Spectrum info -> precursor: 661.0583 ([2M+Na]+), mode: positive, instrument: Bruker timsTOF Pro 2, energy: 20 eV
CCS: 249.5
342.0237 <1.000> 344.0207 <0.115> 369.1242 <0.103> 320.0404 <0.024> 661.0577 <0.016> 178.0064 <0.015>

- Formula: C15H13NO3S2
- Write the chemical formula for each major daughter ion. 342.0237 C15H13NNaO3S2+
- Please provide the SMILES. c1(-c2cccs2)cnc(CS(=O)c2ccccc2OC)o1
